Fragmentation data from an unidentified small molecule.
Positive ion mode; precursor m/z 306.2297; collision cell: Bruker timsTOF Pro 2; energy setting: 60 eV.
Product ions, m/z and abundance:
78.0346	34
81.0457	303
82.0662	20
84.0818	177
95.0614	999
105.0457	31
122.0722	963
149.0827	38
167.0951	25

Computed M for [M+H]+: 306.2297 - 1.0073 = 305.2224
Candidate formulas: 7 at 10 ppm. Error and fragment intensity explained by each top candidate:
C13H28FN5O2 -0.9 ppm, 99%
C14H32N3O2P -2.6 ppm, 99%
C16H27N5O +2.8 ppm, 99%
Tie-break: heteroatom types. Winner C16H27N5O (+2.8 ppm, RDBE 6); runner-up C13H28FN5O2 needs more element kinds.
Fragments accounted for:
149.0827 C7H9N4+, loss of C9H19NO
122.0722 C6H8N3+, loss of C10H20N2O
105.0457 C6H5N2+, loss of C10H23N3O
95.0614 C5H7N2+, loss of C11H21N3O
84.0818 C5H10N+, loss of C11H18N4O; tetrahydropyridinium (piperidine type)
78.0346 C5H4N+, loss of C11H24N4O
Possible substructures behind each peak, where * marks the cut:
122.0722 *c1cc(C)nc(NC)n1
Our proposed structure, C1CN(C(C)(C)C)CCC1NC(=O)c1cc(C)nc(NC)n1, matches the formula C16H27N5O.
